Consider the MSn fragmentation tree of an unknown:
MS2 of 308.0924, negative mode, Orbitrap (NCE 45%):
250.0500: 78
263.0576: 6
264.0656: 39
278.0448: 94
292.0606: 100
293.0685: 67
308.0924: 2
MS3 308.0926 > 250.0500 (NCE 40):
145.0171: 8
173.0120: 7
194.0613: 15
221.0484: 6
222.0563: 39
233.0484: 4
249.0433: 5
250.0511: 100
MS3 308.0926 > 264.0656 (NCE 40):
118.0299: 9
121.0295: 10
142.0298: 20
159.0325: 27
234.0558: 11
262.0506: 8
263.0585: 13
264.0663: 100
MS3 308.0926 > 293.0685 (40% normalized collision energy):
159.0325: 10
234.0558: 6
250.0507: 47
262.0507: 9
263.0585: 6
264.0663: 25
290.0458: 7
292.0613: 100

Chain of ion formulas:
C18H14NO4- -(C3H6O)-> C15H8NO3-
C18H14NO4- -(C2H4O)-> C16H10NO3-
C18H14NO4- -(CH3)-> C17H11NO4-
Precursor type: [M-H]-
Formula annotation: C18H15NO4
Top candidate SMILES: COc1cc2[nH]cc(C(=O)c3ccccc3)c(=O)c2cc1OC
